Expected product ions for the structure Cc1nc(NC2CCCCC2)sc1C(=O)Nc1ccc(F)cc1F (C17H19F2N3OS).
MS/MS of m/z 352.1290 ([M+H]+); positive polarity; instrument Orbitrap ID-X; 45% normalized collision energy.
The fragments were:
STRONG (>30%)	270.050 [C11H10F2N3OS+]
MEDIUM (5-30%)	55.054 [C4H7+], 83.085 [C6H11+], 113.016 [C4H5N2S+], 115.032 [C4H7N2S+], 141.011 [C5H5N2OS+]
WEAK (<5%)	73.010, 79.021, 88.021
